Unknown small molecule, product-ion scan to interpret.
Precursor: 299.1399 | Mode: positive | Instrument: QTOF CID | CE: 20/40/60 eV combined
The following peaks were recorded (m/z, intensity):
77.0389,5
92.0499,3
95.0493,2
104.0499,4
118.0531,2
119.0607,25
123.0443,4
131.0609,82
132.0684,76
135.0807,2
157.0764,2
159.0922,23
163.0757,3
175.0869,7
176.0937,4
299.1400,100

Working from [M+H]+: M = 299.1399 - 1.0073 = 298.1326 Da.
Candidates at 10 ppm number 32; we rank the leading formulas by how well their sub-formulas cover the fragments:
C11H19N6O2P +6.4 ppm, 100%
C10H15FN8O2 +8.1 ppm, 100%
C17H18N2O3 +3.0 ppm, 98%
Equal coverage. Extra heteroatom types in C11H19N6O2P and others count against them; C17H18N2O3 stands (+3.0 ppm, RDBE 10).
Key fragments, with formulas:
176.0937 C10H12N2O+, loss of C7H7O2
175.0869 C10H11N2O+, loss of C7H8O2
159.0922 C10H11N2+, loss of C7H8O3
132.0684 C8H8N2+, loss of C9H11O3
131.0609 C8H7N2+, loss of C9H12O3
123.0443 C7H7O2+, loss of C10H12N2O
119.0607 C7H7N2+, loss of C10H12O3
77.0389 C6H5+, loss of C11H14N2O3; phenyl
Structural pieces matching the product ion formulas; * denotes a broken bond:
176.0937 *CC(O)Cn1cnc2ccccc21
175.0869 *CC(O)Cn1cnc2ccccc21
159.0922 *CC(*)Cn1cnc2ccccc21
132.0684 *Cn1cnc2ccccc21
The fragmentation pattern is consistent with COc1ccc(OCC(O)Cn2cnc3ccccc32)cc1, formula C17H18N2O3.
